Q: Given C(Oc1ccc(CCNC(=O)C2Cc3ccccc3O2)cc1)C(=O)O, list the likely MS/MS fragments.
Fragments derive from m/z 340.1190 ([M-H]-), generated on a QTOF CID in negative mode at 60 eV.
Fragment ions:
| m/z | rel. int. | ion |
|---|---|---|
| 93.0345 | 3 | C6H5O- |
| 117.0345 | 7 | C8H5O- |
| 119.0500 | 100 | C8H7O- |
| 144.0454 | 25 | C9H6NO- |
| 162.0563 | 16 | C9H8NO2- |
CCS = 178.1
